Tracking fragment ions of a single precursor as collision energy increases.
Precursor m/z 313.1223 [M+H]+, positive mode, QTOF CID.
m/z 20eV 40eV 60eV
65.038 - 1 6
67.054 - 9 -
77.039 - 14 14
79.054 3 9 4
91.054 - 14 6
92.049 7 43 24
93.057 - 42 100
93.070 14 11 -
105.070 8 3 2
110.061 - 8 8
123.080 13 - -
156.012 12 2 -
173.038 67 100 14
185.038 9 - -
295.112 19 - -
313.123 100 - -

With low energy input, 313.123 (C14H21N2O4S+) is the prominent product ion; with high energy input, 93.057 (C6H7N+) is.
{"fragments": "295.112 C14H19N2O3S+, 173.038 C6H9N2O2S+, 156.012 C6H6NO2S+, 123.080 C8H11O+, 93.070 C7H9+, 93.057 C6H7N+, 92.049 C6H6N+, 91.054 C7H7+", "formula": "C14H20N2O4S", "smiles": "Cc1ccc(S(=O)(=O)NC2CC(O)C23CCOCC3)cn1"}
